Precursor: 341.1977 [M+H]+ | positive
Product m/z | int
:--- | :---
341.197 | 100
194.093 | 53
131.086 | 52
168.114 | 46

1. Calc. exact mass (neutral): 340.1899
2. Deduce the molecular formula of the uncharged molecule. C19H24N4O2
3. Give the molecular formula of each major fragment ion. 194.093 C9H12N3O2+; 168.114 C8H14N3O+; 131.086 C10H11+
4. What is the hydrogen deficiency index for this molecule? 10
5. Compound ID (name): 1-[(4-cyclopropylphenyl)methyl]-3-{1-[(oxolan-3-yl)methyl]-1H-pyrazol-5-yl}urea
6. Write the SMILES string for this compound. O=C(NCc1ccc(C2CC2)cc1)Nc1ccnn1CC1CCOC1
7. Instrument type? Bruker timsTOF Pro 2
8. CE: 20 eV
9. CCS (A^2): 184.4
